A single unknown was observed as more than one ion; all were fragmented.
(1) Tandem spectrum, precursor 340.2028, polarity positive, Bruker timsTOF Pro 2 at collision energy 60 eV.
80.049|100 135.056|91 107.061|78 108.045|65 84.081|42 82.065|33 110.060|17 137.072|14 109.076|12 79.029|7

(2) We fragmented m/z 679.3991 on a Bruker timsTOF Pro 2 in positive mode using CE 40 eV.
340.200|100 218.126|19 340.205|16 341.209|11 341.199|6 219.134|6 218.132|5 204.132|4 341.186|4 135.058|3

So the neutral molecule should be 339.1955 from 340.2028 as [M+H]+; 339.1959 from 679.3991 as [2M+H]+.
Formula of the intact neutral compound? C20H25N3O2. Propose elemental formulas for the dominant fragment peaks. from the [M+H]+ precursor, 135.056 C7H7N2O+, 108.045 C6H6NO+, 107.061 C6H7N2+, 84.081 C5H10N+, 80.049 C5H6N+. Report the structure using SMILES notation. c1c(OC2CCN(C(=O)c3cncnc3CC)CC2)ccc(C)c1C. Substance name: 5-[4-(3,4-dimethylphenoxy)piperidine-1-carbonyl]-4-ethylpyrimidine.
